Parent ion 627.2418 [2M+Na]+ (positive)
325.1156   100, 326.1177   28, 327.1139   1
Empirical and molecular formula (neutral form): C16H18N2O4. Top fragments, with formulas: 325.1156 C16H18N2NaO4+. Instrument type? Bruker timsTOF Pro 2. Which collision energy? 40 eV. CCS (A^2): 229.2.
